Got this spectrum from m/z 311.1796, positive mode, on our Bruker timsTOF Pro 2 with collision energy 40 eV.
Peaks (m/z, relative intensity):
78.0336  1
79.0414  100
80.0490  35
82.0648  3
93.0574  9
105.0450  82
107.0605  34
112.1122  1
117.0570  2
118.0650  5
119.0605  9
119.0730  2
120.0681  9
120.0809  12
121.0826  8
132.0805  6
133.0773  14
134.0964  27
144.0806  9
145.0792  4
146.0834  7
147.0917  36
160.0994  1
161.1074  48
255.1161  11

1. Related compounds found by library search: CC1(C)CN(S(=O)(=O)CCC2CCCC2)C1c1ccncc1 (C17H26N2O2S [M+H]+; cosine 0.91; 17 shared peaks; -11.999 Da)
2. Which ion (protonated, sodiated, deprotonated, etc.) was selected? [M+H]+
3. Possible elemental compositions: C16H26N2O2S (+2.7 ppm), C18H24F2O2 (-6.8 ppm), C18H27ClO2 (+7.6 ppm), C16H23FN2O3 (+9.8 ppm); 25 CHNOPSFCl formulas within 10 ppm
4. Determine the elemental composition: C16H26N2O2S
5. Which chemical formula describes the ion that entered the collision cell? C16H27N2O2S+
6. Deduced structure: C1N(S(=O)(=O)CC(CC)CC)C(c2ccncc2)C1(C)C
